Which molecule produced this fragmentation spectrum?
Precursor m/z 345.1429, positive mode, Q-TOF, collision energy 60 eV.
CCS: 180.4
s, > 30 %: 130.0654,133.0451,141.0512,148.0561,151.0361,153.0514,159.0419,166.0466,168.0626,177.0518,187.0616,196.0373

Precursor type [M+H]+; M(neutral) = 345.1429 - 1.0073 = 344.1356 Da.
Mass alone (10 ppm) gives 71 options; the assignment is C16H19F3N2O3, error +2.5 ppm, RDBE 7.
Taking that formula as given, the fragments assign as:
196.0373 C10H5F3N+, loss of C6H15NO3
187.0616 C11H9NO2+, loss of C5H11F3NO
177.0518 C8H8F3O+, loss of C8H12N2O2
166.0466 C9H6F2N+, loss of C7H14FNO3
159.0419 C8H6F3+, loss of C8H14N2O3
153.0514 C9H7F2+, loss of C7H13FN2O3
141.0512 C8H7F2+, loss of C8H13FN2O3
133.0451 C9H6F+, loss of C7H14F2N2O3
130.0654 C9H8N+, loss of C7H12F3NO3
Explained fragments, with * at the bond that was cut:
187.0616 *C(=O)N1CCOC(c2ccc(*)cc2)C1
177.0518 *OC(*)c1ccc(C(F)(F)F)cc1
159.0419 *C(*)c1ccc(C(F)(F)F)cc1
Taken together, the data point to O=C(NC1CCOC1)N1CCOC(c2ccc(C(F)(F)F)cc2)C1 (C16H19F3N2O3).
